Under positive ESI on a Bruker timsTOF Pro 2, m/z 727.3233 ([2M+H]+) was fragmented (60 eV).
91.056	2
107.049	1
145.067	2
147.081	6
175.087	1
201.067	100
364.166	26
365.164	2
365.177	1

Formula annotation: C21H21N3O3
Tentative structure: c1cc2c(cc1C(=O)N1CC(COc3ccccc3)C1)[nH]c(=O)n2C1CC1
